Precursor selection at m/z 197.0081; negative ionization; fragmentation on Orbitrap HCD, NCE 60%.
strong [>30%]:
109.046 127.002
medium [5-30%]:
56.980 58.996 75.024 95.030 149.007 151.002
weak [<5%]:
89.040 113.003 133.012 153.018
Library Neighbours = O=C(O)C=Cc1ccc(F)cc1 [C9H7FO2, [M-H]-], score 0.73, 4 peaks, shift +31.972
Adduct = [M-H]-
Neutral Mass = 198.0151
Candidate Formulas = C7HF3N4 (+0.2 ppm), C9H7FO2S (+1.5 ppm), C6H8F2O3S (-4.3 ppm)
Formula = C9H7FO2S
Fragments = 127.002 C6H4FS-, 109.046 C7H6F-, 95.030 C6H4F-, 75.024 C6H3-, 56.980 C2HS-
Smiles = O=C(O)C1Cc2c(F)cccc2S1
